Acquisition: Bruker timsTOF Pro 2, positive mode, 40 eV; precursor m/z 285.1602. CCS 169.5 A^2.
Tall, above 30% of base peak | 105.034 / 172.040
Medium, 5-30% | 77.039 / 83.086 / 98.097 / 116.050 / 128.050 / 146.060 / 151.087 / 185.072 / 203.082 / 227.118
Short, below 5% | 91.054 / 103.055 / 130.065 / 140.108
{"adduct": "[M+H]+", "formula": "C17H20N2O2", "fragments": "172.040 C10H6NO2+; 105.034 C7H5O+; 83.086 C6H11+", "diagnostic_ions": "77.039 = phenyl", "smiles": "CC(N(C)C(=O)c1cc(-c2ccccc2)on1)C1(C)CC1"}
